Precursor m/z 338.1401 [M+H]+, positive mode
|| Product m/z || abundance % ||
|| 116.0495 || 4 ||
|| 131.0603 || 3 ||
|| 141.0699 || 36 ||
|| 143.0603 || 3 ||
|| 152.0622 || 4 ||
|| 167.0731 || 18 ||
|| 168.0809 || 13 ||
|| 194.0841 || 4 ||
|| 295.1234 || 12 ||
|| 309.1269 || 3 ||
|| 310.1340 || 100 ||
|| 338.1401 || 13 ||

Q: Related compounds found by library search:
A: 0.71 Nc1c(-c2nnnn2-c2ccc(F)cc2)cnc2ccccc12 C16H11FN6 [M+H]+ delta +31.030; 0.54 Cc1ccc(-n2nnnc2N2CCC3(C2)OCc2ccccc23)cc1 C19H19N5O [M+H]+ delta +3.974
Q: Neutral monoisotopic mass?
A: 337.1327
Q: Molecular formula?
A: C21H15N5
Q: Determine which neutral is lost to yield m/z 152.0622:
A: C9H8N5
Q: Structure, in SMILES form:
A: c1ccc(-c2ccc(-n3nnnc3-c3c[nH]c4ccccc34)cc2)cc1
Q: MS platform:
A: Orbitrap ID-X
Q: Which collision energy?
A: merged NCE 20/30/60
